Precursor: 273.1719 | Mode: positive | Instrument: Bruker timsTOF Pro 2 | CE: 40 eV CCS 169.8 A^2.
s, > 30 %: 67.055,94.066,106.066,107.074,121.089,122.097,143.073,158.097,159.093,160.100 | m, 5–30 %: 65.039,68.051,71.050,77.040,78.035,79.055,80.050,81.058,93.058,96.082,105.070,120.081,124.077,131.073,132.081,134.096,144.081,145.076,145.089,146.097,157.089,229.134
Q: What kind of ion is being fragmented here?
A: [M+H]+
Q: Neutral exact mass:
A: 272.1637
Q: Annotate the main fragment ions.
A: 122.097 C8H12N+, 121.089 C8H11N+, 107.074 C7H9N+
Q: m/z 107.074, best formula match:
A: C7H9N+
Q: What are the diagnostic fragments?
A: 77.040 = phenyl
Q: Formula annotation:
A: C15H20N4O
Q: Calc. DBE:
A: 8
Q: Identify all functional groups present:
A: aniline nitrogen, benzene ring
Q: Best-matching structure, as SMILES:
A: O1CCC(n2cc(CNc3c(C)cccc3C)nn2)C1
